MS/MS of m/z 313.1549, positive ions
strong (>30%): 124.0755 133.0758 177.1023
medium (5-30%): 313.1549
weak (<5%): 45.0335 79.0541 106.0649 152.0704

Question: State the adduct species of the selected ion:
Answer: [M+H]+
Question: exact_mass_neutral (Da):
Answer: 312.1474
Question: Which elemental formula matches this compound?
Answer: C18H20N2O3
Question: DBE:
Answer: 10
Question: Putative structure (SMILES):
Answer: COc1ccc2c(c1)OCCN(C(=O)c1ncc(C)cc1C)C2
Question: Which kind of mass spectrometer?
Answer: Orbitrap ID-X
Question: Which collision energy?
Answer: NCE 15/20/60 merged
